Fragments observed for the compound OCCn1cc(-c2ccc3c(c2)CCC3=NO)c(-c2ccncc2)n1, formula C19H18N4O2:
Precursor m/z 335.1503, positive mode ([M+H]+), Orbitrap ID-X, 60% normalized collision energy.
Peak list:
x=245.1077 int=2 assignment=C17H13N2+
x=264.1136 int=3 assignment=C16H14N3O+
x=265.1212 int=59
x=273.1141 int=9 assignment=C17H13N4+
x=287.1299 int=4 assignment=C18H15N4+
x=290.1174 int=11
x=297.1114 int=11
x=317.1401 int=100 assignment=C19H17N4O+
x=318.1481 int=9 assignment=C19H18N4O+
